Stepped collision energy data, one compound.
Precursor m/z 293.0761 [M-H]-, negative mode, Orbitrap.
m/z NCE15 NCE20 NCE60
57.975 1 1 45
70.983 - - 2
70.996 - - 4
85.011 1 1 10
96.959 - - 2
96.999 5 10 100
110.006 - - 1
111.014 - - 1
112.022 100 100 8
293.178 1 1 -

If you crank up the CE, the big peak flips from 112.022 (C5H6NS-) to 96.999 (C4H3NS-).
1. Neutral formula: C14H15FN2O2S
2. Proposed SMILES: Cc1ncc(CN(C)C(C(=O)O)c2ccccc2F)s1
